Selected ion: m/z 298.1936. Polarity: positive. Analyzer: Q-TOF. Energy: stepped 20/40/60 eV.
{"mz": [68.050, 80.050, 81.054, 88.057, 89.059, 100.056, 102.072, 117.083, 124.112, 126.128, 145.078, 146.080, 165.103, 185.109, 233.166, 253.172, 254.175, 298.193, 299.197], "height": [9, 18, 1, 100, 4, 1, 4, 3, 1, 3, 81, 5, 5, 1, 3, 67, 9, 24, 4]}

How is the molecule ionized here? [M+H]+
Exact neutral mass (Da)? 297.1853
From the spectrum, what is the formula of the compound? C15H24FN3O2
Groups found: amide; tertiary amine; pyrrolidine
Canonical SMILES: NC(=O)C1CC(F)CN1CC(=O)N(C1CCCC1)C1CC1
